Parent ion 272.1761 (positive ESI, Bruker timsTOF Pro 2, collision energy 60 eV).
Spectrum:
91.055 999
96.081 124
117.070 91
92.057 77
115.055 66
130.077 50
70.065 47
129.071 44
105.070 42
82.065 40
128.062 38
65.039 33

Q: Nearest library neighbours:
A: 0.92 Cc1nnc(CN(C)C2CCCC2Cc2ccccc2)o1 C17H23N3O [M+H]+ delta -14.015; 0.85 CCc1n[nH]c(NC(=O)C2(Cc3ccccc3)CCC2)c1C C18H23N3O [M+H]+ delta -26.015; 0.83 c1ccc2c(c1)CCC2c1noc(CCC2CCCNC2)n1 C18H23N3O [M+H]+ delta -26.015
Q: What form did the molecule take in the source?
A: [M+H]+
Q: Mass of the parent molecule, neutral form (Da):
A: 271.1685
Q: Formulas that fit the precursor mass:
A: C8H23ClFN7 (+0.3 ppm), C16H21N3O (+1.3 ppm), C15H26ClNO (-5.4 ppm); 8 CHNOPSFCl formulas within 10 ppm
Q: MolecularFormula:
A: C16H21N3O
Q: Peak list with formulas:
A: 117.070 C9H9+; 96.081 C6H10N+; 91.055 C7H7+
Q: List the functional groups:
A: tertiary amine; benzene ring; piperidine
Q: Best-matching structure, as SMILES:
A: Cc1nnc(CN2CCC(Cc3ccccc3)CC2)o1
